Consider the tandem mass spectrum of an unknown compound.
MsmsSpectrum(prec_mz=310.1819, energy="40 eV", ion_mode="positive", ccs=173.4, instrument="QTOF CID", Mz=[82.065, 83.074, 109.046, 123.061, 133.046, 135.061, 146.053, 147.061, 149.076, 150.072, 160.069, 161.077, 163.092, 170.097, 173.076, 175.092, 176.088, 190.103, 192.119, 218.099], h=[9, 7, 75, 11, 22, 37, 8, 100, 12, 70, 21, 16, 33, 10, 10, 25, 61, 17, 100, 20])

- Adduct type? [M+H]+
- Suggest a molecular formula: C17H24FNO3
- Which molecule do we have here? (2R)-1-{4-[(2-fluorophenyl)methyl]-4-hydroxypiperidin-1-yl}-2-hydroxy-3-methylbutan-1-one
- SMILES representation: CC(C)C(O)C(=O)N1CCC(O)(Cc2ccccc2F)CC1
